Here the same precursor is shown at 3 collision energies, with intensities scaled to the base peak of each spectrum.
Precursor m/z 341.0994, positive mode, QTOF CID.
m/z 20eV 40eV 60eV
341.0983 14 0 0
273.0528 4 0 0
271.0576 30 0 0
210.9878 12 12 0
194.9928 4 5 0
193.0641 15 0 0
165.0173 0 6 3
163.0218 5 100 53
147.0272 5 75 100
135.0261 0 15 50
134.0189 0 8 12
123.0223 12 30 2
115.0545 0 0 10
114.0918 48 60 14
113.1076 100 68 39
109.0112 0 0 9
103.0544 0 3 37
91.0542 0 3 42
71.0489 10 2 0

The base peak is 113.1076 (C6H13N2+) when the collision energy is low and 147.0272 (C9H7S+) when it is high.
ADDUCT	[M+H]+
FORMULA	C15H20N2O3S2
SMILES	Cc1sc2ccccc2c1S(=O)(=O)NCCNC(=O)C(C)C
